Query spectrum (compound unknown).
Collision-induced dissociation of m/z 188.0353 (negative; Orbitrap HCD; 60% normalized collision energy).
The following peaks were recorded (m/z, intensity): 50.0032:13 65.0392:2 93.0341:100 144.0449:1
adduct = [M-H]-
formula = C10H7NO3
groups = carboxylic acid; phenol; nitrile; benzene ring
smiles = N#CC(=Cc1ccc(O)cc1)C(=O)O
name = alpha-cyano-4-hydroxycinnamic acid
